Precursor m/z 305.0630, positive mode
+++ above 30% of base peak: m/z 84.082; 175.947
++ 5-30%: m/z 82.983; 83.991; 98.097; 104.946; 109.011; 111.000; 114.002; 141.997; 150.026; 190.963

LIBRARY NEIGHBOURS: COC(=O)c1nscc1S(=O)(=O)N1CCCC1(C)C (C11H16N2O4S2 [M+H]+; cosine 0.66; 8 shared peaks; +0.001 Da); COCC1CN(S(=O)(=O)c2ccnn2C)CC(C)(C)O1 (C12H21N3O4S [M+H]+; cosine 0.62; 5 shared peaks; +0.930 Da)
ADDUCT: [M+H]+
NEUTRAL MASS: 304.0551
FORMULA: C11H16N2O4S2
PRECURSOR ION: C11H17N2O4S2+
RDBE: 5
GROUPS: ester, methoxy, sulfonamide
SMILES: N(CC1(CC)CC1)S(=O)(=O)c1csnc1C(=O)OC
NAME: methyl 4-{[(1-ethylcyclopropyl)methyl]sulfamoyl}-1,2-thiazole-3-carboxylate
INSTRUMENT: Bruker timsTOF Pro 2
COLLISION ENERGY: 60 eV
CCS: 229.6
